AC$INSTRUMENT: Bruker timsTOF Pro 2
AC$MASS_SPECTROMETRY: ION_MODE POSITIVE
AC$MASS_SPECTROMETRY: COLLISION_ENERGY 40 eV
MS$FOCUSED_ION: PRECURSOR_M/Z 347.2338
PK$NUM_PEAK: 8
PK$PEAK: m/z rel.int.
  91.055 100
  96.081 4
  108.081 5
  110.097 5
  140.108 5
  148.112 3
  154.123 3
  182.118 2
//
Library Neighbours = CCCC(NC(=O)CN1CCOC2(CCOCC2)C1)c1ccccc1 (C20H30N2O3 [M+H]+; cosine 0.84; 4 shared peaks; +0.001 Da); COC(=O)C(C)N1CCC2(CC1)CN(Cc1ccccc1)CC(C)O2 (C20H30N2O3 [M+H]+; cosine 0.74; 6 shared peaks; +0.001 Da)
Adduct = [M+H]+
Formula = C20H30N2O3
Diagnostic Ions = 91.055 = benzyl/tropylium
Smiles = C(OCC)C(=O)N1CCC2(CC1)CN(Cc1ccccc1)CC(C)O2
